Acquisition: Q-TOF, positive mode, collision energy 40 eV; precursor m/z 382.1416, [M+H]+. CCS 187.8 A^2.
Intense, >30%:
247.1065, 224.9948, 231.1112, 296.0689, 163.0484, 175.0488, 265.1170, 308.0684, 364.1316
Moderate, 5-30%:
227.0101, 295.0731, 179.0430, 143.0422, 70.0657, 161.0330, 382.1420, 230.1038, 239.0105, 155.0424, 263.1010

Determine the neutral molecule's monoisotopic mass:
381.1334
The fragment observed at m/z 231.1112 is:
C11H14F3N2+
Which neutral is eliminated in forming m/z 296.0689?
C5H10O
Identify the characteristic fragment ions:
70.0657 = pyrrolinium (proline/pyrrolidine immonium)
Empirical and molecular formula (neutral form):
C15H22F3N3O3S
RDBE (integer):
5
Propose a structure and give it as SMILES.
FC(F)(F)c1cc(S(=O)(=O)N2CCCC2)cnc1NCC(C)(C)CO
